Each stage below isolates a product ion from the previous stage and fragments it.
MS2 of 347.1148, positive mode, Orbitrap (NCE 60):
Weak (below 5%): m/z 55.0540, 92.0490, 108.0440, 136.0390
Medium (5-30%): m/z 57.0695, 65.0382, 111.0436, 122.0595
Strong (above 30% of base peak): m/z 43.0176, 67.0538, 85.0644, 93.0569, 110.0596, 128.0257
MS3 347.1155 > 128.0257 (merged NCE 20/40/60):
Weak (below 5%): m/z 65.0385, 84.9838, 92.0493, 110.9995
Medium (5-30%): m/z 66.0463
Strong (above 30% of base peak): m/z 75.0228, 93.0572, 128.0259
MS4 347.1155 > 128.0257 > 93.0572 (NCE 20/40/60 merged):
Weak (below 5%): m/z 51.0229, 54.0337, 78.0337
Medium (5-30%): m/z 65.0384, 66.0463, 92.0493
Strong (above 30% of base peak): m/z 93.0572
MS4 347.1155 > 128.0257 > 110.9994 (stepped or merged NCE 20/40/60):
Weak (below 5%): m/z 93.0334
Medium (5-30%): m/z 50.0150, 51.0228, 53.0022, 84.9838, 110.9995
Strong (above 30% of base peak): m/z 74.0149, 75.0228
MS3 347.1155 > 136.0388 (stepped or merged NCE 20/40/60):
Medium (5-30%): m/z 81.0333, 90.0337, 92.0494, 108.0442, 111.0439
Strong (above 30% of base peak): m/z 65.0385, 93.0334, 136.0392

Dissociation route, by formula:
C18H20ClN2O3+ -(C12H13NO3)-> C6H7ClN+ -(Cl)-> C6H7N+
C18H20ClN2O3+ -(C12H13NO3)-> C6H7ClN+ -(H3N)-> C6H4Cl+
C18H20ClN2O3+ -(C11H14ClNO)-> C7H6NO2+
Adduct: [M+H]+
Formula: C18H19ClN2O3
Smiles: O=C(Nc1ccc(Cl)cc1)Nc1cccc(OCC2CCCO2)c1
